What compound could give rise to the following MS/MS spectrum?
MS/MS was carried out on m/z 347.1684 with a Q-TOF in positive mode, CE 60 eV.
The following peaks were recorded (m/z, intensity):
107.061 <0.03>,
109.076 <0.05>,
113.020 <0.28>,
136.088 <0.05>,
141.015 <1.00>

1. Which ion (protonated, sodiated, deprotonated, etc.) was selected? [M+H]+
2. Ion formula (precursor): C18H21F2N4O+
3. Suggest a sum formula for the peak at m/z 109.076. C6H9N2+
4. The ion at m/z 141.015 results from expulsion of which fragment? C11H18N4
5. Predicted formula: C18H20F2N4O
6. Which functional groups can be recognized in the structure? amide, benzene ring, aryl fluoride
7. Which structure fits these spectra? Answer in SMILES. Cc1cnc(C)c(N2CCCN(C(=O)c3ccc(F)cc3F)CC2)n1
8. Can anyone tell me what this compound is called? 1-(2,4-difluorobenzoyl)-4-(3,6-dimethylpyrazin-2-yl)-1,4-diazepane
